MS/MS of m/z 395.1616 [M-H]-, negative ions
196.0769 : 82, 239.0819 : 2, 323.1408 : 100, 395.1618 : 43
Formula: C22H24N2O5
Name: 3-{N-[(oxolan-2-yl)methyl]-1-[4-(phenylcarbamoyl)phenyl]formamido}propanoic acid
Smiles: O=C(O)CCN(CC1CCCO1)C(=O)c1ccc(C(=O)Nc2ccccc2)cc1
Instrument: Bruker timsTOF Pro 2
Collision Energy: 20/40/60 eV combined
Ccs: 197.8
